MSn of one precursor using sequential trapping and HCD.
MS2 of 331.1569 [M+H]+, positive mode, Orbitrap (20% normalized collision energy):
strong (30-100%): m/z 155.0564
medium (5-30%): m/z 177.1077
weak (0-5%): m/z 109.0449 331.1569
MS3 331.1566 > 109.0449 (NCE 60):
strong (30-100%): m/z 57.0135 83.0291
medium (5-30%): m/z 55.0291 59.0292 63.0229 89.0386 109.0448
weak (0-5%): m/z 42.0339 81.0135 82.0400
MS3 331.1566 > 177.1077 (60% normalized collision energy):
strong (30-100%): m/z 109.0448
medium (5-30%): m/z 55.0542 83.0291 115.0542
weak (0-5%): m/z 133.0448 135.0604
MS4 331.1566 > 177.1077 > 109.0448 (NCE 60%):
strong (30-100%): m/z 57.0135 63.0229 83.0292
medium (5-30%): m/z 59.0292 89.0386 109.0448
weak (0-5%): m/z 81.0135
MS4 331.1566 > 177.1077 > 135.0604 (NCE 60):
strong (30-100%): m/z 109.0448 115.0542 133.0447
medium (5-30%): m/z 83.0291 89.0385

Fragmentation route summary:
C17H20FN4O2+ -(C10H14N4O2)-> C7H6F+
C17H20FN4O2+ -(C5H6N4O2)-> C12H14F+ -(C5H8)-> C7H6F+
C17H20FN4O2+ -(C5H6N4O2)-> C12H14F+ -(C3H6)-> C9H8F+
Q: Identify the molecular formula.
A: C17H19FN4O2
Q: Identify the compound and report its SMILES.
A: O=C(NO)c1cnc(NC2(c3cccc(F)c3)CCCCC2)nc1
